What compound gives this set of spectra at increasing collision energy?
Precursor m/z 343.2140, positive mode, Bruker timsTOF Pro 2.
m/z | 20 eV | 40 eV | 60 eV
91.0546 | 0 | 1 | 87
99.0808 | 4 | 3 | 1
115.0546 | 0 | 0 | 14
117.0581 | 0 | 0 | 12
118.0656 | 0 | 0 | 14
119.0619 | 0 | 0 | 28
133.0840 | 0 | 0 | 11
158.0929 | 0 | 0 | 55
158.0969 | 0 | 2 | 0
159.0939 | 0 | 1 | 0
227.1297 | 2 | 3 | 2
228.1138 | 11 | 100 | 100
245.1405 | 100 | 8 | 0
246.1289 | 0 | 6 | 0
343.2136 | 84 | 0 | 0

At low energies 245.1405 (C13H17N4O+) dominates the spectrum; 228.1138 (C13H14N3O+) does so at high energies.
- Which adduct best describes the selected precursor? [M+H]+
- Chemical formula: C19H26N4O2
- Which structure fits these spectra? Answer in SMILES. C1CCC(C)(NC(=O)c2nc(C)n(-c3ccccc3C(C)C)n2)CO1
